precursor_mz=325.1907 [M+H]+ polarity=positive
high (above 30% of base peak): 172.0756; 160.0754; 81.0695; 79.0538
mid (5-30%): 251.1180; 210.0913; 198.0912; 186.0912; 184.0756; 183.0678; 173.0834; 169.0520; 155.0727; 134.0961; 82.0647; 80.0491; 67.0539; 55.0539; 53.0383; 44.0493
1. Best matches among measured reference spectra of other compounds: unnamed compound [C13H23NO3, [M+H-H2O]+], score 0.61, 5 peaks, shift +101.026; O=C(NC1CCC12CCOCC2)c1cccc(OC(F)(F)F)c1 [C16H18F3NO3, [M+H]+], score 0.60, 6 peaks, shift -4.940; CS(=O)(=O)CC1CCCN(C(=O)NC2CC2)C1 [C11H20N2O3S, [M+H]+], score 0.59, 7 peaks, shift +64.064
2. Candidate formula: C20H24N2O2
3. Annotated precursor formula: C20H25N2O2+
4. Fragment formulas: 172.0756 C11H10NO+; 81.0695 C6H9+; 79.0538 C6H7+
5. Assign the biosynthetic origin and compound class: Alkaloids / Tryptophan alkaloids
6. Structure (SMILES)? C=CC1CN2CCC1CC2C(O)c1ccnc2ccc(OC)cc12
7. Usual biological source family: Rubiaceae
8. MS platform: Orbitrap ID-X
9. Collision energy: 60% (normalized)
